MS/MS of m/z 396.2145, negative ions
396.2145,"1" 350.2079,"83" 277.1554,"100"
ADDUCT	[M+HCOO]-
FORMULA	C18H29N3O4
GROUPS	amide; alcohol; piperidine
SMILES	CNC(=O)CC1(O)CCCN(C(=O)CCc2ncc(C(C)(C)C)o2)C1
INSTRUMENT	Bruker timsTOF Pro 2
COLLISION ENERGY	20 eV
CCS	196.4
